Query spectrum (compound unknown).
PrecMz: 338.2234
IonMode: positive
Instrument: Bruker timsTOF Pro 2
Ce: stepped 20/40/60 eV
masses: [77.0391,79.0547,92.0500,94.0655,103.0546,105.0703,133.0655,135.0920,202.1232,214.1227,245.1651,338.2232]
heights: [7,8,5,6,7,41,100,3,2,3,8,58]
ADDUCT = [M+H]+
FORMULA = C21H27N3O
SMILES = Cc1ccc(C(=O)N2CCC(CN(C)Cc3cccnc3)C2)cc1C
